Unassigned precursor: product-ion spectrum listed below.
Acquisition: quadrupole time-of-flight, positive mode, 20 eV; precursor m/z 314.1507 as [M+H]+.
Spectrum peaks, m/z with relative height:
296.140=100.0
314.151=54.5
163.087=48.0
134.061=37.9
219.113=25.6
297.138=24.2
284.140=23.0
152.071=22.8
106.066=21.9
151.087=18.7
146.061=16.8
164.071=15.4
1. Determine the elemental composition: C17H19N3O3
2. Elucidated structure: Cc1cnc(C(=O)NC2CCOC2c2ccc(=O)[nH]c2)cc1C
